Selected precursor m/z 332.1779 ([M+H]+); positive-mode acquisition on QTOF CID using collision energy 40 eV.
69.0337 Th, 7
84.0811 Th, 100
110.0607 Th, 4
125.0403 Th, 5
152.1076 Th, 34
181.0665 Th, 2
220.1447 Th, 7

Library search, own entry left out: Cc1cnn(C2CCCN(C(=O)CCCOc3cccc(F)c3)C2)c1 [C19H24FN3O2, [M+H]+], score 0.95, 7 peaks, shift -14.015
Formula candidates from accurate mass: C20H26ClNO (+1.0 ppm), C8H23F2N9OS (-2.4 ppm), C18H22FN3O2 (+3.1 ppm), C8H20F3N9O2 (+4.3 ppm), C16H30NO2PS (-8.6 ppm); 36 CHNOPSFCl formulas within 10 ppm
Elemental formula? C18H22FN3O2
Molecular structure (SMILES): O=C(CCCOc1ccc(F)cc1)N1CCCC(n2cccn2)C1
